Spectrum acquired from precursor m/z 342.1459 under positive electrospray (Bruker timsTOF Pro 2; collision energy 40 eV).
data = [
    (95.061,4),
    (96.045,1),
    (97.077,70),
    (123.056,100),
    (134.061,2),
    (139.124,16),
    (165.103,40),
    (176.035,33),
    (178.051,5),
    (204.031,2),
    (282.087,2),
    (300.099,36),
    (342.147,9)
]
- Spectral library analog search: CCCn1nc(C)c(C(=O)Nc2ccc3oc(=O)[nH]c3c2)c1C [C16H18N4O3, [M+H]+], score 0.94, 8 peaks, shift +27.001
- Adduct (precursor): [M+H]+
- Theoretical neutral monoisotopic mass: 341.1376
- Possible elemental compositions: C13H22F3N3O2S (+0.4 ppm), C19H15N7 (-0.8 ppm), C18H19N3O4 (+3.1 ppm), C18H20ClN5 (-6.2 ppm), C18H22ClF2NO (+8.3 ppm); 54 CHNOPSFCl formulas within 10 ppm
- What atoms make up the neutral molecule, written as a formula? C18H19N3O4
- Best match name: 5-(3,5-dimethyl-1-propyl-1H-pyrazole-4-amido)-1-benzofuran-2-carboxylic acid
- Compound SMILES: CCCn1nc(C)c(C(=O)Nc2ccc3oc(C(=O)O)cc3c2)c1C
